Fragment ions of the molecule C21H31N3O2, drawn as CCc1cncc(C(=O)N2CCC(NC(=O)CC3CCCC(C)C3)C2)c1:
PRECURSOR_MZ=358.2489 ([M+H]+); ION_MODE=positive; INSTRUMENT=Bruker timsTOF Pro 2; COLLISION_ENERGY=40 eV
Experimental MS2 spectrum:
134.061 100
220.145 69
106.066 27
136.076 8
69.071 6
111.118 6
203.118 5
70.066 5
79.055 2
77.040 2
97.102 2
CCS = 195.8
